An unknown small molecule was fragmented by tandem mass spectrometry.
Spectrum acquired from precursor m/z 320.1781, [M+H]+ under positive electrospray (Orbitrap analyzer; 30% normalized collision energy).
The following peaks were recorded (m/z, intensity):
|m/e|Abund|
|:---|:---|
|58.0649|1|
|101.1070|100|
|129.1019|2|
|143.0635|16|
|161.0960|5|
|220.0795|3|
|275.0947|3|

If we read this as [M+H]+, the neutral should be 320.1781 - 1.0073 = 319.1708 Da.
5 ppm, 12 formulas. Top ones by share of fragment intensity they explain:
C10H22FN9S +1.7 ppm, 90%
C17H25N3OS -3.2 ppm, 98%
C8H24F2N7O2P +3.5 ppm, 96%
Result: C17H25N3OS (-3.2 ppm, RDBE 7). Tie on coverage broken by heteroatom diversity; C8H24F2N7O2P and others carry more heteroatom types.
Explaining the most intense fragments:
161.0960 C11H13O+, loss of C6H13N3S
143.0635 C6H11N2S+, loss of C11H15NO
101.1070 C5H13N2+, loss of C12H13NOS
Fragments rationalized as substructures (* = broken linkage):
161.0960 *C(=O)c1ccc(C(C)(C)C)cc1
143.0635 *C(=S)N1CCN(C)CC1
101.1070 *N1CCN(C)CC1
Structure: N(C(=O)c1ccc(C(C)(C)C)cc1)C(=S)N1CCN(C)CC1 (C17H25N3OS).
